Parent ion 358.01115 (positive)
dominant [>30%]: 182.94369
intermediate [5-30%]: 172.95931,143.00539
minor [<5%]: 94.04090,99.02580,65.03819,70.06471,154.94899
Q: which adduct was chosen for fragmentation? [M+H]+
Elemental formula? C14H16BrNO3S
What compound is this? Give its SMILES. COC(=O)CSC1CCN(C(=O)c2cccc(Br)c2)C1
Title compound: methyl 2-((1-(3-bromobenzoyl)pyrrolidin-3-yl)thio)acetate
Instrument: Orbitrap ID-X
Collision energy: 60% (normalized)
